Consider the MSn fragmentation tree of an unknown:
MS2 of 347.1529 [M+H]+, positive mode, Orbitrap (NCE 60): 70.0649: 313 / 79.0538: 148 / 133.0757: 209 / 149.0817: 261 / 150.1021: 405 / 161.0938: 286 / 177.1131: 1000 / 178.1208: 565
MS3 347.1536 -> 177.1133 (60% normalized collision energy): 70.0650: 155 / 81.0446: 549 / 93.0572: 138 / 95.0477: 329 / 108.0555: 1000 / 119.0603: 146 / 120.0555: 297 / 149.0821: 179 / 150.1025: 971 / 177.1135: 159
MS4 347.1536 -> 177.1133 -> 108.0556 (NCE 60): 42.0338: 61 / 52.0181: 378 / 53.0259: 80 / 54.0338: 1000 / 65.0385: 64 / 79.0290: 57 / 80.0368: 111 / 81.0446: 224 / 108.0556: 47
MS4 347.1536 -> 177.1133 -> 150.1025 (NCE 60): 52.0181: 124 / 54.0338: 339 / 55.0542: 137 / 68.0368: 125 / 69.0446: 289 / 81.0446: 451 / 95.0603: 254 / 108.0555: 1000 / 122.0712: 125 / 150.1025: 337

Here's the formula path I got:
C17H23N4O2S+ -(C8H10O2S)-> C9H13N4+ -(C4H7N)-> C5H6N3+
C17H23N4O2S+ -(C8H10O2S)-> C9H13N4+ -(CHN)-> C8H12N3+
What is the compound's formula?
C17H22N4O2S
Molecular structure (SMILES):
CCc1ccc(S(=O)(=O)NCc2nccc(N3CCCC3)n2)cc1
